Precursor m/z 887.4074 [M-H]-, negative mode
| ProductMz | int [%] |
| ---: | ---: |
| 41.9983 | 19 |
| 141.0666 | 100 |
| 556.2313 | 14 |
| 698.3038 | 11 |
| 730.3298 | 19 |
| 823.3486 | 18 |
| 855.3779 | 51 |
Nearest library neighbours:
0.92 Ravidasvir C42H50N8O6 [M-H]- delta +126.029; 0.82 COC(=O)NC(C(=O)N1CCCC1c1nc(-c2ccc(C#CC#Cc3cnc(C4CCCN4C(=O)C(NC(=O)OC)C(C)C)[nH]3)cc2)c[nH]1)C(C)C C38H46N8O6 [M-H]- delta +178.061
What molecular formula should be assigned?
C49H54F2N8O6
Losses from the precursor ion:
CH4O (methanol) to 855.3779
Structure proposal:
COC(=O)NC(C(=O)N1CC2(CC2)CC1c1ncc(-c2ccc3c(c2)C(F)(F)c2cc(-c4ccc5nc(C6C7CCC(C7)N6C(=O)C(NC(=O)OC)C(C)C)[nH]c5c4)ccc2-3)[nH]1)C(C)C
What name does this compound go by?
Ledipasvir
Instrument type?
Orbitrap ID-X, MSn scans merged into one pseudo-MS2
Energy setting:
stepped or merged NCE 20/30/40/60
